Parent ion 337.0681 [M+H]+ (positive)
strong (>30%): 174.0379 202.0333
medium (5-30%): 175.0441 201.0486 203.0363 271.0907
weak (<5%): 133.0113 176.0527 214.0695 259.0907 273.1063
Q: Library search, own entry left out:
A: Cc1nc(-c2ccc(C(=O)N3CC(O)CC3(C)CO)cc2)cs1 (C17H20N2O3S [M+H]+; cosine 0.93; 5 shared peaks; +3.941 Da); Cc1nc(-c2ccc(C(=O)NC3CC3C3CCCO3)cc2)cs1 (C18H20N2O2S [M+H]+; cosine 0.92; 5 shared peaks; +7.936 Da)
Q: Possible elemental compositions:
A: C11H19ClF2O5S (-0.5 ppm), C15H16N2O3S2 (+1.8 ppm), C7H12F4N6O3S (-5.8 ppm), C9H13ClN6O6 (+6.9 ppm), C17H12ClF3N2 (-9.8 ppm); 113 CHNOPSFCl formulas within 10 ppm
Q: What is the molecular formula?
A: C15H16N2O3S2
Q: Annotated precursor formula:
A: C15H17N2O3S2+
Q: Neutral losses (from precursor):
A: O2S (sulfur dioxide) to 273.1063
Q: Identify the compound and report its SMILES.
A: Cc1nc(-c2ccc(C(=O)N(C)C3CS(=O)(=O)C3)cc2)cs1
Q: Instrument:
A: Bruker timsTOF Pro 2
Q: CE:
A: 40 eV
Q: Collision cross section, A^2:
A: 175.7
